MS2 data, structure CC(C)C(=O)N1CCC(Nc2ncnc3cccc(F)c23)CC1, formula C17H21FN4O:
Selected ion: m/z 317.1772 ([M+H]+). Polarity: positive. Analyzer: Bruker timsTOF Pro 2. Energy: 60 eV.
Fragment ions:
strong (>30%): 164.0624 [C8H7FN3+] 147.0358 [C8H4FN2+] 84.0808 [C5H10N+]
medium (5-30%): 127.0294 [C8H3N2+] 137.0517 155.0356 120.0246 117.0444 100.0184
weak (<5%): 149.0519 [C8H6FN2+] 176.0630 [C9H7FN3+] 82.0653 [C5H8N+]
CCS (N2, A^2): 179.9
